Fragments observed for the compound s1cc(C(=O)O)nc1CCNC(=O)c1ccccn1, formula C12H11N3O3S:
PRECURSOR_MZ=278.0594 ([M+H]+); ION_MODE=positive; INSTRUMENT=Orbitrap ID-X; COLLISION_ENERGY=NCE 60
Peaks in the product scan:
strong (>30%): 156.0113
medium (5-30%): 96.0441 124.0391 138.0120 112.0213 56.9791 110.0057
weak (<5%): 138.0007 58.9948
